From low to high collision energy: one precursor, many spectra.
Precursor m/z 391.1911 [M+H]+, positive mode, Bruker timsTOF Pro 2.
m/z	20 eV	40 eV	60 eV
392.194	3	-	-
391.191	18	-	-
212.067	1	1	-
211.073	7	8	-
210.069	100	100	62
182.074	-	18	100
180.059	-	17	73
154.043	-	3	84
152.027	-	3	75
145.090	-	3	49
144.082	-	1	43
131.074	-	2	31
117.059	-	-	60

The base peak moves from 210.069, C11H13ClNO+, at the lowest energy to 182.074, C10H13ClN+, at the highest.
Assign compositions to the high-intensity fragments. 210.069 C11H13ClNO+, 182.074 C10H13ClN+, 180.059 C10H11ClN+, 154.043 C8H9ClN+, 152.027 C8H7ClN+, 145.090 C10H11N+, 144.082 C10H10N+, 131.074 C9H9N+. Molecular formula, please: C20H27ClN4O2. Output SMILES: OC1CC(Cn2cccn2)CC1NCc1c(Cl)cccc1N1CCOCC1.
